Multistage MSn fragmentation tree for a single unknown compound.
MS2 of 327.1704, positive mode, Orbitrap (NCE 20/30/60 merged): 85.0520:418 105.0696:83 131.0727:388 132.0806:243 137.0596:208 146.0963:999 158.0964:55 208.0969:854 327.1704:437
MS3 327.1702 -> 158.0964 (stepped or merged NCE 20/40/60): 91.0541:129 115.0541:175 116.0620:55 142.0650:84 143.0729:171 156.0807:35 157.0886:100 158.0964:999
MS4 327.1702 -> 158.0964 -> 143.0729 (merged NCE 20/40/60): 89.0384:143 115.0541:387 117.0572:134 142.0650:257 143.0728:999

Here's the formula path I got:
C19H23N2O3+ -(C8H11NO3)-> C11H12N+ -(CH3)-> C10H9N+
Adduct	[M+H]+
Formula	C19H22N2O3
Smiles	COc1cccc(OCC(=O)N2CCN(C)c3ccccc3C2)c1
